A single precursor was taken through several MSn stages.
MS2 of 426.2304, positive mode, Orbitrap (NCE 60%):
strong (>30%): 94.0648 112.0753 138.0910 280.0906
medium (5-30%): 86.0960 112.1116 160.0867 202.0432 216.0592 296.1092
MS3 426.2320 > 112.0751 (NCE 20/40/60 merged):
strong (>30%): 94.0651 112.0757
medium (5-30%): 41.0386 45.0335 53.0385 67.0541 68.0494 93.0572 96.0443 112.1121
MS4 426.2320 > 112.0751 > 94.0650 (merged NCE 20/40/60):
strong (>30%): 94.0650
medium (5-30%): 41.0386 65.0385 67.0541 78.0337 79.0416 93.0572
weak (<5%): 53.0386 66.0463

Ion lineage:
C23H32N5OS+ -(C17H22N4S)-> C6H10NO+ -(H2O)-> C6H8N+
adduct: [M+H]+
formula: C23H31N5OS
smiles: O=C(NCCN1CCCCC1)C1CCN(c2nccnc2Sc2ccccc2)CC1
name: 1-[3-(PHENYLSULFANYL)PYRAZIN-2-YL]-N-[2-(PIPERIDIN-1-YL)ETHYL]PIPERIDINE-4-CARBOXAMIDE
